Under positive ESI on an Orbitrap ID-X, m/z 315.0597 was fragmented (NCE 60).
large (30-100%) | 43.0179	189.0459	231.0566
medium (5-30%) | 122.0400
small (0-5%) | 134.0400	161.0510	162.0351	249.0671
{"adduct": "[M+H]+", "neutral_mass": "314.0525", "precursor_ion": "C16H12FN2O2S+", "fragments": "231.0566 C12H8FN2O2+, 189.0459 C10H6FN2O+, 43.0179 C2H3O+", "formula": "C16H11FN2O2S", "groups": "ketone; benzene ring; thiophene; pyrazole; aryl fluoride", "smiles": "CC(=O)c1nn(-c2ccc(F)cc2)cc1C(=O)c1cccs1"}
